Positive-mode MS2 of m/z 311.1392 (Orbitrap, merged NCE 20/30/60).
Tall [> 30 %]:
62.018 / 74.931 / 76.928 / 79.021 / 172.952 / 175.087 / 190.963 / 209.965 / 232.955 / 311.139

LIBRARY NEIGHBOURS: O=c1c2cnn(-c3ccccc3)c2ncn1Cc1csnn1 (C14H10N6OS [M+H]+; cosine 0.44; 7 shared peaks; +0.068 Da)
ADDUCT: [M+H-H2O]+
NEUTRAL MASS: 328.1423
CANDIDATE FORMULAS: C18H20N2O4 (+0.6 ppm), C11H20N8O2S (-1.5 ppm), C12H26Cl2N4O2 (-2.4 ppm), C15H24ClF3O2 (+2.4 ppm); 24 CHNOPSFCl formulas within 5 ppm
FORMULA: C18H20N2O4
SMILES: O=C(O)C1CC=CCC1C(=O)Nc1ccc(N2CCCC2=O)cc1
